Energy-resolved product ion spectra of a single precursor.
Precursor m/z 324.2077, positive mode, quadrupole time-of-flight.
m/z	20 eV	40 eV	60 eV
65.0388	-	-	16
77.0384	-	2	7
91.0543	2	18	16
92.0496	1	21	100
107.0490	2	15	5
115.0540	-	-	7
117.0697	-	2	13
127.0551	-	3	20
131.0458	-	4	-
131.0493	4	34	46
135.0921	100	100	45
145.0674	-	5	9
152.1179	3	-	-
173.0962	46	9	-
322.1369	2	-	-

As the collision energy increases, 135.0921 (C8H11N2+) gives way to 92.0496 (C6H6N+) as the dominant ion.
adduct	[M+H]+
fragments	173.0962 C12H13O+; 135.0921 C8H11N2+; 131.0493 C9H7O+; 127.0551 C10H7+; 117.0697 C9H9+; 107.0490 C7H7O+; 92.0496 C6H6N+; 91.0543 C7H7+
formula	C20H25N3O
name	3-[({3,4-dihydrospiro[1-benzopyran-2,1'-cyclobutan]-4-yl}amino)methyl]-N,N-dimethylpyridin-2-amine
smiles	CN(C)c1ncccc1CNC1CC2(CCC2)Oc2ccccc21
